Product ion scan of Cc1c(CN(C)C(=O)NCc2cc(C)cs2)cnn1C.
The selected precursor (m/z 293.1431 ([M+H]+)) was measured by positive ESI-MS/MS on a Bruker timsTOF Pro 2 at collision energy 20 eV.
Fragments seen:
(293.143, 110) C14H21N4OS+,(197.074, 26) C9H13N2OS+,(140.053, 25),(111.027, 48) C6H7S+,(109.076, 999) C6H9N2+,(99.056, 255) C4H7N2O+,(99.027, 194) C5H7S+,(97.076, 106) C5H9N2+
CCS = 172.9
